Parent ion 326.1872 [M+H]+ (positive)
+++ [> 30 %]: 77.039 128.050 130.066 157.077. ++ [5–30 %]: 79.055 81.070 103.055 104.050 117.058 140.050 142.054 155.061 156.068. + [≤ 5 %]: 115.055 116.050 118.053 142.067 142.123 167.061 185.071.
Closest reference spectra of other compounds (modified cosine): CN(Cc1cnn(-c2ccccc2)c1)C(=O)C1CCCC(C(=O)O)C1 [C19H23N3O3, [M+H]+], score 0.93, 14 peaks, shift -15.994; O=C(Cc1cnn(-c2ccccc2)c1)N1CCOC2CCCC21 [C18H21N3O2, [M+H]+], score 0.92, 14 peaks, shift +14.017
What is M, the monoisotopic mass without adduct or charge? 325.1790
Composition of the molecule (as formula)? C19H23N3O2
Hydrogen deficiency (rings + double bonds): 10
Structure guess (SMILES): O=C(Cc1cnn(-c2ccccc2)c1)N1CCOC2CCCCC21
Which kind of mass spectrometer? Bruker timsTOF Pro 2
CE: 60 eV
CCS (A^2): 187.7
